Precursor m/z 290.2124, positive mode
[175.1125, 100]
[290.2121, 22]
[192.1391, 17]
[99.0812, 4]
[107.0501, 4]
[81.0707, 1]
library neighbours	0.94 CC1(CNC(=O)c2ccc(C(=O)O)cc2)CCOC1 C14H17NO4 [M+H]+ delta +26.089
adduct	[M+H]+
candidate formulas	C15H28FNO3 (-0.7 ppm), C18H27NO2 (+3.3 ppm), C11H24FN7O (+8.6 ppm); 7 CHNOPSFCl formulas within 10 ppm
formula	C18H27NO2
groups	secondary amine; benzene ring
name	N-{[3-(cyclopentyloxy)phenyl]methyl}-4-methyloxan-4-amine
smiles	CC1(NCc2cccc(OC3CCCC3)c2)CCOCC1
instrument	Bruker timsTOF Pro 2
collision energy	20 eV
ccs	179.3
